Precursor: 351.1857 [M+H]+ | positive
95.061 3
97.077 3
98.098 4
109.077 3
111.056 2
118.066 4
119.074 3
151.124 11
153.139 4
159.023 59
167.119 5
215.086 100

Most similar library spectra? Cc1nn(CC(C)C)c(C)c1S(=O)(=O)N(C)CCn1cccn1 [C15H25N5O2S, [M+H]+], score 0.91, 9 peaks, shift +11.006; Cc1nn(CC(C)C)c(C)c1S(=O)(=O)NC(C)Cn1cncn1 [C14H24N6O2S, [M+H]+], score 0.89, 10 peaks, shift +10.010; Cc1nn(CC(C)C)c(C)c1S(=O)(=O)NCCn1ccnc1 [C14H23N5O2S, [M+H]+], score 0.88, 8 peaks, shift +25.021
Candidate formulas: C17H26N4O2S (+2.2 ppm), C24H27Cl (-4.9 ppm), C9H25ClF2N8O2 (+7.8 ppm), C12H24F2N8S (-8.1 ppm); 45 CHNOPSFCl formulas within 10 ppm
From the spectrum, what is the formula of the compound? C17H26N4O2S
What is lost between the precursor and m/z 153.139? C8H10N2O2S
What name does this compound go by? N-(2-amino-2-phenylethyl)-3,5-dimethyl-1-(2-methylpropyl)-1H-pyrazole-4-sulfonamide
Structure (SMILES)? Cc1nn(CC(C)C)c(C)c1S(=O)(=O)NCC(N)c1ccccc1
Which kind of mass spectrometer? Bruker timsTOF Pro 2
Collision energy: 40 eV
Collision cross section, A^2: 191.2
